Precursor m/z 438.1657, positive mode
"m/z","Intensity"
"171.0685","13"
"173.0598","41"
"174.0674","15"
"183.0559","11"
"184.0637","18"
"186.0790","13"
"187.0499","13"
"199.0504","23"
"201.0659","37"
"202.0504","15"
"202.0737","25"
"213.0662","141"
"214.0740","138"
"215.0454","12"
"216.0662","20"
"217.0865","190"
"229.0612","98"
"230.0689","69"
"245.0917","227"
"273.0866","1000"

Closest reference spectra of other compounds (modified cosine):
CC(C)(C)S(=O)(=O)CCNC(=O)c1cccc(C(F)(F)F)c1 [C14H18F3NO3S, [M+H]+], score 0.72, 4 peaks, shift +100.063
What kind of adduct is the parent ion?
[M+H]+
Mass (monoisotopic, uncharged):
437.1587
Q: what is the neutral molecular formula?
C23H23N3O6
Fragment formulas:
273.0866 C14H13N2O4+; 245.0917 C13H13N2O3+; 230.0689 C12H10N2O3+; 229.0612 C12H9N2O3+; 214.0740 C12H10N2O2+; 213.0662 C12H9N2O2+; 201.0659 C11H9N2O2+; 173.0598 C11H9O2+
Identify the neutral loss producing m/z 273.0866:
C9H11NO2
Can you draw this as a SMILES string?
COc1ccc(-c2ccc(=O)n(CC(=O)NC(Cc3ccccc3)C(=O)O)n2)cc1OC
Instrument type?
Orbitrap ID-X
Which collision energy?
NCE 15/20/60 merged
